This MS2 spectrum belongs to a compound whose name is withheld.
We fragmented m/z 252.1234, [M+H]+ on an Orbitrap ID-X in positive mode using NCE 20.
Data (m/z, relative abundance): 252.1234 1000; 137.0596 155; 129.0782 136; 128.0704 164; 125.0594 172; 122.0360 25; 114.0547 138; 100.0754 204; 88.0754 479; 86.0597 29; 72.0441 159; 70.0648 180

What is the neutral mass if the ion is [M+H]+? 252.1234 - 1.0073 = 251.1161 Da.
There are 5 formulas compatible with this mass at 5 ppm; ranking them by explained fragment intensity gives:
C13H17NO4 +1.5 ppm, 100%
C10H18FNO5 -3.1 ppm, 81%
C8H18ClN5O2 +4.9 ppm, 81%
C11H19F2NOS +2.3 ppm, 57%
The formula C13H17NO4 best accounts for the observed fragments, at +1.5 ppm and RDBE 6.
Subformula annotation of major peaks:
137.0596 C8H9O2+, loss of C5H9NO2
129.0782 C6H11NO2+, loss of C7H7O2
128.0704 C6H10NO2+, loss of C7H8O2
125.0594 C7H9O2+, loss of C6H9NO2
114.0547 C5H8NO2+, loss of C8H10O2
100.0754 C5H10NO+, loss of C8H8O3
88.0754 C4H10NO+, loss of C9H8O3
72.0441 C3H6NO+, loss of C10H12O3
70.0648 C4H8N+, loss of C9H10O4
Substructure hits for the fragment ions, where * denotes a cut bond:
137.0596 *COc1ccccc1OC
129.0782 *CC(=O)N1CC(C)(O)C1
128.0704 *CC(=O)N1CC(C)(O)C1
125.0594 *Oc1ccccc1OC
Pretty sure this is COc1ccccc1OCC(=O)N1CC(C)(O)C1 - formula checks out as C13H17NO4.
